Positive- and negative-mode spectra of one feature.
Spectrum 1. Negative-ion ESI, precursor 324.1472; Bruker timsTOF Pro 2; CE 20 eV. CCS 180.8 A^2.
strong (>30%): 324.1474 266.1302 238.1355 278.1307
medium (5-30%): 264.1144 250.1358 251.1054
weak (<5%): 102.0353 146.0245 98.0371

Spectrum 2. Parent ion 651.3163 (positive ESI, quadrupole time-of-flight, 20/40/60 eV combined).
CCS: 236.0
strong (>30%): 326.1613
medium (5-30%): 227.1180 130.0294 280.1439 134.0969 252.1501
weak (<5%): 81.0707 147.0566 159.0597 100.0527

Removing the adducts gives 325.1545 from 324.1472 as [M-H]-, 325.1545 from 651.3163 as [2M+H]+.
1. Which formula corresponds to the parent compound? C17H19N5O2
2. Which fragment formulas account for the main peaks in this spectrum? from the [2M+H]+ precursor, 326.1613 C17H20N5O2+, 227.1180 C14H15N2O+, 134.0969 C9H12N+, 130.0294 C8H4NO+, 81.0707 C6H9+
3. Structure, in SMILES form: N#Cc1cccc(C(=O)NC2CCCCC2n2cc(CO)nn2)c1
